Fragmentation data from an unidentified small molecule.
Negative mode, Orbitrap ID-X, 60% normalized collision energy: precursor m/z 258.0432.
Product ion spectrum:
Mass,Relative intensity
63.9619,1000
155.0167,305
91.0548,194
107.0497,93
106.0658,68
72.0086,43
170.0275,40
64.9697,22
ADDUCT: [M-H]-
NEUTRAL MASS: 259.0514
PRECURSOR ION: C10H12NO5S-
FRAGMENTS: 170.0275 C7H8NO2S-; 155.0167 C7H7O2S-; 91.0548 C7H7-; 72.0086 C2H2NO2-; 63.9619 O2S-
FORMULA: C10H13NO5S
RDBE: 5
GROUPS: carboxylic acid, alcohol, sulfonamide, benzene ring
SMILES: Cc1cccc(S(=O)(=O)NC(CO)C(=O)O)c1
